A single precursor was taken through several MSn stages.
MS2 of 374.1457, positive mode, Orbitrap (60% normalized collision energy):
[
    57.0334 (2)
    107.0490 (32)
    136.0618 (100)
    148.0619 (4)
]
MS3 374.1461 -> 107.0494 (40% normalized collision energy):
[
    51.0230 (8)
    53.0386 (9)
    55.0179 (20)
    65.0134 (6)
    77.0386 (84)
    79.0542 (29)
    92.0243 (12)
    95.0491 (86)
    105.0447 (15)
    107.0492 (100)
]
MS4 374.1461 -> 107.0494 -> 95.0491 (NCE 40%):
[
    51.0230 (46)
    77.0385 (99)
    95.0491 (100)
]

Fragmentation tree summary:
C17H20N5O5+ -(C10H13N5O4)-> C7H7O+ -(C)-> C6H7O+
Ionized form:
[M+H]+
Q: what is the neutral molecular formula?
C17H19N5O5
Pathway/superclass/class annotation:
Carbohydrates > Nucleosides > Purine nucleos(t)ides
Putative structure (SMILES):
OCC1OC(n2cnc3c(NCc4ccc(O)cc4)ncnc32)C(O)C1O
Compound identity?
N6-(4-Hydroxybenzyl)-adenosine
What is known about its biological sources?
Solanum lycopersicum, Gastrodia elata
